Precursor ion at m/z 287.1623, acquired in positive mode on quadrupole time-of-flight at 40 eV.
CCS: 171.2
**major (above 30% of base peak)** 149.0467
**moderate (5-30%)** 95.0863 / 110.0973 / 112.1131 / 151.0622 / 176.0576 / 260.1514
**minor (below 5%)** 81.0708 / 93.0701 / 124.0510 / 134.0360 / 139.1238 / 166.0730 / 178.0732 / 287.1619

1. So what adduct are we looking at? [M+H]+
2. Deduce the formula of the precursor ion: C14H19N6O+
3. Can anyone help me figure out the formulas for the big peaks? 178.0732 C7H8N5O+, 176.0576 C7H6N5O+, 112.1131 C7H14N+, 110.0973 C7H12N+, 95.0863 C7H11+
4. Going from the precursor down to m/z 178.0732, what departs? C7H11N
5. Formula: C14H18N6O
6. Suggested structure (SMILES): Cn1ncc(C(=O)N2CC3CCCC3C2)c1-n1cnnc1
